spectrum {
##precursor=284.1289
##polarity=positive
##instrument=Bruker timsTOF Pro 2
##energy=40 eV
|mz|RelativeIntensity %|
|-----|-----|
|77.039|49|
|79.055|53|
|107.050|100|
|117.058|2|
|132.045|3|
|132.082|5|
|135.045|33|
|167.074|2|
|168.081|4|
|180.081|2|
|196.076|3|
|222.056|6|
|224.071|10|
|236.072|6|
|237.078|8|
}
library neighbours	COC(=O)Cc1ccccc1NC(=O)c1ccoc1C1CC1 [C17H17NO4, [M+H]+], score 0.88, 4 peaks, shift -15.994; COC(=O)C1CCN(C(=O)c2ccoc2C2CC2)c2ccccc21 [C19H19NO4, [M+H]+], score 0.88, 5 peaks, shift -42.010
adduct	[M+H]+
formula	C17H17NO3
precursor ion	C17H18NO3+
fragments	107.050 C7H7O+; 79.055 C6H7+; 77.039 C6H5+
diagnostic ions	77.039 = phenyl
name	[1-(2-cyclopropylfuran-3-carbonyl)-2,3-dihydro-1H-indol-2-yl]methanol
smiles	C1(CO)Cc2ccccc2N1C(=O)c1ccoc1C1CC1
